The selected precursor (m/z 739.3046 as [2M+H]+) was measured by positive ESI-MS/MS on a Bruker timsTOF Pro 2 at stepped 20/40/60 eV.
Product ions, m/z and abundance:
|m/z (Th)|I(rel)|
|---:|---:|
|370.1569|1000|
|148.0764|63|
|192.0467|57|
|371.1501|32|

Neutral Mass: 369.1489
Formula: C20H20FN3O3
Smiles: CN(C(=O)c1cc2c(cc1F)NC(=O)CC2)C1CCOC1c1cccnc1
